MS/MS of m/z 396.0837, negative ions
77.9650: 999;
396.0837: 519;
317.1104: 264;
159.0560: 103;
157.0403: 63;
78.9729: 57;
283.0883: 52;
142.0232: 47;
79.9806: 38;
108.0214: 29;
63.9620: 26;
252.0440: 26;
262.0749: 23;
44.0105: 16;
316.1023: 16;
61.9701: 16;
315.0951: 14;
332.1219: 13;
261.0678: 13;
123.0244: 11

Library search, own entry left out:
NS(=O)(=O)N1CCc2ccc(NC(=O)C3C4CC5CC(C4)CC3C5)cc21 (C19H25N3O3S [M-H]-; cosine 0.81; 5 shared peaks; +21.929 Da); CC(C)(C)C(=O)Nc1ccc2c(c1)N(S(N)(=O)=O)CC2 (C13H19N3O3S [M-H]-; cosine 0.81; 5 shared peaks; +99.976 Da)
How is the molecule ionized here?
[M-H]-
Candidate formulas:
C17H17F2N3O4S (+0.5 ppm), C10H25FN3O6PS2 (+0.8 ppm), C18H10F3N7O (+2.7 ppm), C11H20Cl2F3N5O3 (+3.6 ppm), C8H16F5N9S2 (+4.9 ppm); 90 CHNOPSFCl formulas within 5 ppm
Elemental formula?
C17H17F2N3O4S
Enter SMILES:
COc1ccc(C(F)(F)C(=O)Nc2ccc3c(c2)N(S(N)(=O)=O)CC3)cc1
Instrument:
Orbitrap ID-X
Collision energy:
stepped or merged NCE 20/30/60
